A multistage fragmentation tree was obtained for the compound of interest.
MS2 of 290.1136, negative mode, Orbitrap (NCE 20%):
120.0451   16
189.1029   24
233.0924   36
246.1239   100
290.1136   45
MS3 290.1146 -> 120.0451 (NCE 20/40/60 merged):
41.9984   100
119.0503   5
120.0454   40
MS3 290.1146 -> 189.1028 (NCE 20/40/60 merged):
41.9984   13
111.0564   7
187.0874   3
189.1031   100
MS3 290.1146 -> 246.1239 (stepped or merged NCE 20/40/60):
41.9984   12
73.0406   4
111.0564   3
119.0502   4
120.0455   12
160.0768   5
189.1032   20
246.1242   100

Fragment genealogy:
C14H16N3O4- -(C7H10N2O3)-> C7H6NO-
C14H16N3O4- -(C3H3NO3)-> C11H13N2O-
C14H16N3O4- -(CO2)-> C13H16N3O2-
1. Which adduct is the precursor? [M-H]-
2. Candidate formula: C14H17N3O4
3. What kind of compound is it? Carboxylic acids and derivatives
4. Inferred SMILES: NCC(=O)N1CC(NC(=O)c2ccccc2)CC1C(=O)O
5. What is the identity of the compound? Danegaptide
